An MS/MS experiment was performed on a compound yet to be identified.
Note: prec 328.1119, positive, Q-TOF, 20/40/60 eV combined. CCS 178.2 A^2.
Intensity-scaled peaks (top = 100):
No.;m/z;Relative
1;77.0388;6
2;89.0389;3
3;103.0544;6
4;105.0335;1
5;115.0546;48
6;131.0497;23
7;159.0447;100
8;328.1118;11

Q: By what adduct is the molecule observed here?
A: [M+H]+
Q: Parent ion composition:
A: C17H18N3O2S+
Q: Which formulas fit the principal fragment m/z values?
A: 159.0447 C10H7O2+; 131.0497 C9H7O+; 115.0546 C9H7+
Q: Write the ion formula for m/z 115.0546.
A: C9H7+
Q: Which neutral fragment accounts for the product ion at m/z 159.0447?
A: C7H11N3S
Q: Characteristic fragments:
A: 77.0388 = phenyl
Q: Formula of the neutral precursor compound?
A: C17H17N3O2S
Q: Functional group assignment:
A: amide; aniline nitrogen; benzene ring; piperazine; thiazole
Q: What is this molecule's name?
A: 1-(2H-chromene-3-carbonyl)-4-(1,3-thiazol-2-yl)piperazine
Q: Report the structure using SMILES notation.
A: c12ccccc1OCC(C(=O)N1CCN(c3nccs3)CC1)=C2
